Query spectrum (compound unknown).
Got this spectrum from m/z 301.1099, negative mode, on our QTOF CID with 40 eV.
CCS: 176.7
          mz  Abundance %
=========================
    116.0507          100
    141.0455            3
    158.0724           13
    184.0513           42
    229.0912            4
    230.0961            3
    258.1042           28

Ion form [M-H]-; neutral M computed as 301.1099 + 1.0073 = 302.1172.
Of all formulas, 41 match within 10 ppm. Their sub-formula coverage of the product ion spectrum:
C18H14N4O +1.4 ppm, 100%
C15H15FN4O2 -2.4 ppm, 100%
C8H12F2N10O +2.7 ppm, 100%
C10H18N6O3S +3.5 ppm, 100%
Fragment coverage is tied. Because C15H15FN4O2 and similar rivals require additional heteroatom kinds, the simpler C18H14N4O is chosen (+1.4 ppm; RDBE 14).
Main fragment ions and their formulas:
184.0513 C10H6N3O-, loss of C8H7N
158.0724 C9H8N3-, loss of C9H5NO
116.0507 C8H6N-, loss of C10H7N3O
These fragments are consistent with N-[3-(1H-pyrazol-5-yl)phenyl]-1H-indole-2-carboxamide, C18H14N4O (O=C(Nc1cccc(-c2ccn[nH]2)c1)c1cc2ccccc2[nH]1).
